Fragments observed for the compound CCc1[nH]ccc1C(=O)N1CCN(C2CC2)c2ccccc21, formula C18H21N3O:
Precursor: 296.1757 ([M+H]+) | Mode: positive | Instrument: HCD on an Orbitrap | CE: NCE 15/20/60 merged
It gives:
Intense (>30%)	122.0596 [C7H8NO+]
Moderate (5-30%)	94.0647 [C6H8N+],107.0361 [C6H5NO+]
Faint (<5%)	67.0539 [C5H7+],79.0413 [C5H5N+]
